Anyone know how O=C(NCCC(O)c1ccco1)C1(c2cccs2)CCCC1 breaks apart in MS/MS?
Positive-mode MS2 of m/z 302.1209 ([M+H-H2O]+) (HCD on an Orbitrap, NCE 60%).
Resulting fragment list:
INTENSE (> 30 %): [79.0539	97.0104	107.0489	151.0576]
MODERATE (5–30 %): [62.0182	67.0539	95.0488]
